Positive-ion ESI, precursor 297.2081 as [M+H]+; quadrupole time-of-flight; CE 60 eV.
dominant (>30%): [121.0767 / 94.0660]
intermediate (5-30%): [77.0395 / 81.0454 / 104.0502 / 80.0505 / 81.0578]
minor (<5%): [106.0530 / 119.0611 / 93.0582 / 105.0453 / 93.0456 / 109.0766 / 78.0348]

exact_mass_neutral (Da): 296.2001
Formula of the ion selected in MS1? C18H25N4+
Exercise: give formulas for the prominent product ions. 121.0767 C7H9N2+; 104.0502 C7H6N+; 94.0660 C6H8N+; 81.0454 C4H5N2+; 77.0395 C6H5+
Identify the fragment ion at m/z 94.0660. C6H8N+
What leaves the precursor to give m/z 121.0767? C11H16N2
What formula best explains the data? C18H24N4
What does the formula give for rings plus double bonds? 9
Q: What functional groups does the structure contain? secondary amine; pyridine; pyrazole
SMILES: c1cncc(CNC2CCCc3cn(C4CCCC4)nc32)c1
